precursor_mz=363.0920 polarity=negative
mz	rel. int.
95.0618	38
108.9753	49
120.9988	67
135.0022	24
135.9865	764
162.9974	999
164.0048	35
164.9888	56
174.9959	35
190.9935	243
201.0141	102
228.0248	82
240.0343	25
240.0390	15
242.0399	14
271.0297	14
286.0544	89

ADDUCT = [M-H]-
CANDIDATE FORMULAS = C19H16N4O2S (-0.3 ppm), C19H22ClO3P (-0.6 ppm), C13H27Cl2FN2S2 (+4.4 ppm), C12H16F3N6O2P (-8.7 ppm); 129 CHNOPSFCl formulas within 10 ppm
FORMULA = C19H16N4O2S
PRECURSOR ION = C19H15N4O2S-
FRAGMENTS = 286.0544 C13H10N4O2S-, 190.9935 C8H3N2O2S-, 174.9959 C8H3N2OS-, 164.0048 C7H4N2OS-, 162.9974 C7H3N2OS-, 120.9988 C6H3NS-, 95.0618 C5H7N2-
SMILES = Cc1cc(C(=O)Nc2nc3ccc(Oc4ccccc4)cc3s2)n(C)n1
INSTRUMENT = Bruker timsTOF Pro 2
COLLISION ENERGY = 60 eV
CCS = 196.3
